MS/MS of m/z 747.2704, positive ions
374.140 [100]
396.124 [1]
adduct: [2M+H]+
formula: C20H20FNO5
fragments: 374.140 C20H21FNO5+
instrument: Bruker timsTOF Pro 2
collision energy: 20 eV
ccs: 252.0
